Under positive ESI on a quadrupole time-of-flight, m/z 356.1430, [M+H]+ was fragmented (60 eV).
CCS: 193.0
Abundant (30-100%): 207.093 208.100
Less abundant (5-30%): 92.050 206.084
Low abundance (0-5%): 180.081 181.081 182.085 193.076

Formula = C19H21N3O2S
Groups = sulfonamide, benzene ring, pyridine, piperidine, imidazole
Smiles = Cc1cccn2cc(-c3ccc(S(=O)(=O)N4CCCCC4)cc3)nc12
